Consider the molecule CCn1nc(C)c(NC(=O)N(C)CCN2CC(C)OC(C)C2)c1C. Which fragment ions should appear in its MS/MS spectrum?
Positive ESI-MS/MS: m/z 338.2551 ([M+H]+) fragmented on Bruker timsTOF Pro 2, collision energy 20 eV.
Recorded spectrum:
5-30%: m/z 142.1233 [C8H16NO+] / 166.0978 [C8H12N3O+] / 338.2556 [C17H32N5O2+]
30-100%: m/z 173.1655 [C9H21N2O+] / 223.1561 [C11H19N4O+]
CCS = 186.1
